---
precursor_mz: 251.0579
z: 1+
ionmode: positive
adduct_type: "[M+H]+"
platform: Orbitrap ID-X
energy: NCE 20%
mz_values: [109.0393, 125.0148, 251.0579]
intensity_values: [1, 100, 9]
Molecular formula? C12H11ClN2O2. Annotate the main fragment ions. 125.0148 C7H6Cl+. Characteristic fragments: 125.0148 = chlorobenzyl. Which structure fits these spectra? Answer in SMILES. Cc1nn(Cc2cccc(Cl)c2)cc1C(=O)O. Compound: 1-[(3-chlorophenyl)methyl]-3-methyl-1H-pyrazole-4-carboxylic acid.
